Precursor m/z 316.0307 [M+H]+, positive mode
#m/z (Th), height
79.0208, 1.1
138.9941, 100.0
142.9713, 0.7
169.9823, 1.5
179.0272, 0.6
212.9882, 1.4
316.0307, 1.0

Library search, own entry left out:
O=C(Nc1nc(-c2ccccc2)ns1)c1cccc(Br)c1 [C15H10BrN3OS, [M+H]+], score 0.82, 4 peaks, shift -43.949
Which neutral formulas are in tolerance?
C15H10ClN3OS (+0.4 ppm), C8H9F3N3O5P (+0.7 ppm), C9H15Cl2F4NS (-1.3 ppm), C7H14ClN5O3S2 (+2.4 ppm), C13H9N5OS2 (-4.5 ppm); 34 CHNOPSFCl formulas within 5 ppm
Candidate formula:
C15H10ClN3OS
Top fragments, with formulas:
138.9941 C7H4ClO+
Structure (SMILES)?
O=C(Nc1nc(-c2ccccc2)ns1)c1ccccc1Cl
Instrument:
Orbitrap ID-X
Energy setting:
NCE 45
